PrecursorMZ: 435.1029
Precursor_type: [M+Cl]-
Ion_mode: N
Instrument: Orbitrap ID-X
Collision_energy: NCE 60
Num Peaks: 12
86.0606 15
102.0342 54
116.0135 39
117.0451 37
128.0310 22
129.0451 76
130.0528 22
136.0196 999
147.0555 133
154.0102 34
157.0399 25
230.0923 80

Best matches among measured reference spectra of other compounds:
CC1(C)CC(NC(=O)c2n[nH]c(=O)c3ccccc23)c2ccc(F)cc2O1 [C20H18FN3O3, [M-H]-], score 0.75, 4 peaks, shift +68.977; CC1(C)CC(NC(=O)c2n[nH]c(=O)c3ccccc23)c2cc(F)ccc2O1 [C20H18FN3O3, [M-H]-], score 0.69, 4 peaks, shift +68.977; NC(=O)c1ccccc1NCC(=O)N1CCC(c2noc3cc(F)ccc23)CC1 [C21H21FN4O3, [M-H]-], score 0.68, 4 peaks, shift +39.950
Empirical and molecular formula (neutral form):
C20H18F2N4O3
Which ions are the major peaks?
230.0923 C12H12N3O2-; 147.0555 C8H7N2O-; 129.0451 C8H5N2-
Elucidated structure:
O=C(Cn1nc(C(=O)N2CCOCC2)c2ccccc21)Nc1ccc(F)cc1F
Compound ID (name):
N-(2,4-DIFLUOROPHENYL)-2-[3-(MORPHOLINE-4-CARBONYL)-1H-INDAZOL-1-YL]ACETAMIDE
